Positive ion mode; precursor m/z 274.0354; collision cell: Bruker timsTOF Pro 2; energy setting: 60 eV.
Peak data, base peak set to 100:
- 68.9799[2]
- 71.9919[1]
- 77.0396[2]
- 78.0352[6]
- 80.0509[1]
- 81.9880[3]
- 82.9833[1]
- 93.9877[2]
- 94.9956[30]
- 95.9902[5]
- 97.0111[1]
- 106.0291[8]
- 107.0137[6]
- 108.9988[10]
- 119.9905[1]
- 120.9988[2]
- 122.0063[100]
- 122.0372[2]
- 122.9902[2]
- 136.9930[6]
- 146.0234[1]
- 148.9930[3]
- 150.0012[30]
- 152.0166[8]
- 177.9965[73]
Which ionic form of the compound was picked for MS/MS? [M+H]+. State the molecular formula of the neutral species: C11H9F2NO3S. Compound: methyl 2-[(2,2-difluoroethyl)sulfanyl]-1,3-benzoxazole-6-carboxylate. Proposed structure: COC(=O)c1ccc2nc(SCC(F)F)oc2c1.
